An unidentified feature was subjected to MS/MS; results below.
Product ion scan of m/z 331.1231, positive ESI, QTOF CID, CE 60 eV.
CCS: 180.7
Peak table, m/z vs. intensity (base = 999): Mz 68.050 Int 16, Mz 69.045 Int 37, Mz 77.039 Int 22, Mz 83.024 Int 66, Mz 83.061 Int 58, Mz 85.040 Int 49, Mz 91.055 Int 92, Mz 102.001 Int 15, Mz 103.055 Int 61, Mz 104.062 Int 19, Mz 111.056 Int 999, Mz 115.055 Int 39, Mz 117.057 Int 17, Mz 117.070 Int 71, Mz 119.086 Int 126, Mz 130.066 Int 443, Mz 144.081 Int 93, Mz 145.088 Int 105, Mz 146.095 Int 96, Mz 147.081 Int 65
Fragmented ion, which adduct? [M+H]+. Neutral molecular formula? C16H18N4O2S. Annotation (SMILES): Cc1cc(C)c(-c2nnc(SC(C)c3nnc(C)o3)o2)c(C)c1.
